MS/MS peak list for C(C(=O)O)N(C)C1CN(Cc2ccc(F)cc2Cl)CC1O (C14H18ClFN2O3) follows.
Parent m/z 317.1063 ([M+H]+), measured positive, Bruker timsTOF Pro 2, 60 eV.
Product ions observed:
(107.0297) 132 [C7H4F+]
(108.0374) 75 [C7H5F+]
(116.9908) 40
(143.0065) 999 [C7H5ClF+]
